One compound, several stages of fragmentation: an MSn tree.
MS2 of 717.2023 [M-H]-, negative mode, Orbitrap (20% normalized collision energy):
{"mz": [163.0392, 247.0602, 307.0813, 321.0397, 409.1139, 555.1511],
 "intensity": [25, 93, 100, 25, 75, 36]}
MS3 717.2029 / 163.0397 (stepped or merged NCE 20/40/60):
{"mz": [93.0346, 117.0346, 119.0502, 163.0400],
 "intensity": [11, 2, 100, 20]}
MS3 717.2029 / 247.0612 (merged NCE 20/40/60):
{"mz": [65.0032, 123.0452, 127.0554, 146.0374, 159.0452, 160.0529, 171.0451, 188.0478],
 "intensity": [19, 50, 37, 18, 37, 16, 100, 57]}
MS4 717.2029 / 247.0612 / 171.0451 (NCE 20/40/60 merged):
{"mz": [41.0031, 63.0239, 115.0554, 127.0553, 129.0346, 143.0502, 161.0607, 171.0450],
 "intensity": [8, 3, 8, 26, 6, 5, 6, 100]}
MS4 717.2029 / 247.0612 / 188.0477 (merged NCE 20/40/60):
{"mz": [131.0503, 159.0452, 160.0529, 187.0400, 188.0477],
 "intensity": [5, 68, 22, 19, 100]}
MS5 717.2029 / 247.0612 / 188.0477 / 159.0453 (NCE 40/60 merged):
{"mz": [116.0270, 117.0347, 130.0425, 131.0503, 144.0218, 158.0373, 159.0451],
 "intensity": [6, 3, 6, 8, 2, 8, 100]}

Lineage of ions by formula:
C34H37O17-, minus C25H30O14 gives C9H7O3-
C34H37O17-, minus C21H26O12 gives C13H11O5-, minus C2H4O3 gives C11H7O2-
C34H37O17-, minus C21H26O12 gives C13H11O5-, minus C2H3O2 gives C11H8O3-, minus CHO gives C10H7O2-
Assigned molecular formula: C34H38O17. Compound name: Aloenin B. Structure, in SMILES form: C(=CC(=O)OC1C(Oc2cc(OC3OC(CO)C(O)C(O)C3O)cc(C)c2-c2cc(OC)cc(=O)o2)OC(CO)C(O)C1O)c1ccc(O)cc1. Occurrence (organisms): Aloe vera, Aloe ferox, Aloe castellorum and others.
